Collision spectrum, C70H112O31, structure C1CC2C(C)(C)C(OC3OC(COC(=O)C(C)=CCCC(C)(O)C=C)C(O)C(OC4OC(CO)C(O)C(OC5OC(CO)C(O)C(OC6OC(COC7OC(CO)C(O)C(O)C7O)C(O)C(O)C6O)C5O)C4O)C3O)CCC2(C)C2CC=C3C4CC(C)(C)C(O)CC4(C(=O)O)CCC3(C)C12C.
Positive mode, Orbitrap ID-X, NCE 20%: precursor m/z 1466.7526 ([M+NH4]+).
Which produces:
121.101  25% (C9H13+) | 149.096  25% (C10H13O+) | 167.107  42% (C10H15O2+) | 293.138  12% | 311.150  100% | 325.113  11% (C12H21O10+)
